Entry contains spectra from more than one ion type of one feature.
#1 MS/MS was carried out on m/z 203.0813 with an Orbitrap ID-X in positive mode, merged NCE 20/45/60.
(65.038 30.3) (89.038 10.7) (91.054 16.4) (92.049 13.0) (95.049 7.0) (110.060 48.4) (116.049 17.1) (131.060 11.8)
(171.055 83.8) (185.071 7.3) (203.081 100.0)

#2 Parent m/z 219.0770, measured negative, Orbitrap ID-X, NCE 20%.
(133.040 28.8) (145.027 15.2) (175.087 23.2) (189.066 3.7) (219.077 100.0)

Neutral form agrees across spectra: 220.0846 from 203.0813 as [M+H-H2O]+, 220.0843 from 219.0770 as [M-H]-.
{"formula": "C11H12N2O3", "fragments": "from the [M+H-H2O]+ precursor, 171.055 C10H7N2O+, 131.060 C8H7N2+, 116.049 C8H6N+, 110.060 C6H8NO+, 92.049 C6H6N+", "smiles": "C(=O)(O)C1CC(=O)N(Cc2ccccn2)C1"}
